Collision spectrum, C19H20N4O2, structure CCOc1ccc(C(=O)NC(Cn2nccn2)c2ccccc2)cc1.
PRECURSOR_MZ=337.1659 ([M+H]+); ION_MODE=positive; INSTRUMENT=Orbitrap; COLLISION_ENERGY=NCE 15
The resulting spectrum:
strong (>30%): 149.0595 [C9H9O2+]
medium (5-30%): 166.0862 [C9H12NO2+] 268.1333 [C17H18NO2+] 337.1659 [C19H21N4O2+]
